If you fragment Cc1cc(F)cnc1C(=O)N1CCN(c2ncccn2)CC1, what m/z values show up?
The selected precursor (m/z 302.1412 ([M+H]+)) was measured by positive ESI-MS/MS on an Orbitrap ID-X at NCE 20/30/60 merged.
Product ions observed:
STRONG (>30%)	128.0504 / 156.0455 / 302.1413
MEDIUM (5-30%)	110.0398 / 122.0712 / 137.0508 / 181.0773
WEAK (<5%)	83.0288 / 138.0351 / 163.0979 / 259.0993
